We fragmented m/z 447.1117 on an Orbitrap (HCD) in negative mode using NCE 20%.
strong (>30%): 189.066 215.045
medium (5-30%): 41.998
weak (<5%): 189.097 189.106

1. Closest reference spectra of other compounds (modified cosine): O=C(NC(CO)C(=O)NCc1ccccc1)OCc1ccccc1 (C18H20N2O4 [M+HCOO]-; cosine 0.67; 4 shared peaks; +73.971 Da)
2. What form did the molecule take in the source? [M+Cl]-
3. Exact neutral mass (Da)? 412.1423
4. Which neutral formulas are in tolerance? C25H20N2O4 (0.0 ppm), C12H27F2N2O9P (+0.2 ppm), C13H24N4O11 (-4.5 ppm); 95 CHNOPSFCl formulas within 5 ppm
5. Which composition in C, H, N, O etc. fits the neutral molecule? C25H20N2O4
6. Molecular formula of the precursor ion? C25H20ClN2O4-
7. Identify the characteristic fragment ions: 41.998 = cyanate
8. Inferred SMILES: N#Cc1ccc(C(CC(=O)O)NC(=O)OCC2c3ccccc3-c3ccccc32)cc1
